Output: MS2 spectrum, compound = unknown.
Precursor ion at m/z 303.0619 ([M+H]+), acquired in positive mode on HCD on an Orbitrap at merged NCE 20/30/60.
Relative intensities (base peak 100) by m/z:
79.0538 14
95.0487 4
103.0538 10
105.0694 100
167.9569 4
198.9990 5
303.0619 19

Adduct [M+H]+ -> M = 303.0619 - 1.0073 = 302.0546 Da
Accurate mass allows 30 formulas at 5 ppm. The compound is C15H14N2OS2 (-0.4 ppm, 10 rings plus double bonds).
With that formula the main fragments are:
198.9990 C7H7N2OS2+, loss of C8H8
167.9569 C6H2NOS2+, loss of C9H13N
105.0694 C8H9+, loss of C7H6N2OS2
103.0538 C8H7+, loss of C7H8N2OS2
79.0538 C6H7+, loss of C9H8N2OS2
Substructures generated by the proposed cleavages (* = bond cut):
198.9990 *Sc1nc2ccsc2c(=O)n1C
105.0694 *CCc1ccccc1
103.0538 *CCc1ccccc1
79.0538 *c1ccccc1
The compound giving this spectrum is 3-methyl-2-[(2-phenylethyl)sulfanyl]-3H,4H-thieno[3,2-d]pyrimidin-4-one, C15H14N2OS2, SMILES Cn1c(SCCc2ccccc2)nc2ccsc2c1=O.
